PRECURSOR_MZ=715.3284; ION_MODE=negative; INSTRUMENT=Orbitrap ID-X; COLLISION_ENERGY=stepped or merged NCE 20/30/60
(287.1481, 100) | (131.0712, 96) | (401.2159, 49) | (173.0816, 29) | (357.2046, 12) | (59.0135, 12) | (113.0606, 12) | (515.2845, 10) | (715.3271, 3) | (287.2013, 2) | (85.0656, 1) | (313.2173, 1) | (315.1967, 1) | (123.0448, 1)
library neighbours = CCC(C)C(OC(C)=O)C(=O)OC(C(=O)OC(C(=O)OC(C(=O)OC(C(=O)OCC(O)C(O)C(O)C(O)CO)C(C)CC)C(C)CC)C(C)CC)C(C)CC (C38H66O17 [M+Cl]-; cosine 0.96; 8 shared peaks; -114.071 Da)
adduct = [M+Cl]-
formula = C32H56O15
precursor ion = C32H56ClO15-
class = Depsipeptides
smiles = CC(CC)C(OC(=O)C(OC(=O)C(OC(C)=O)C(C)CC)C(C)CC)C(=O)OC(C(=O)OCC(O)C(O)C(O)C(O)CO)C(C)CC
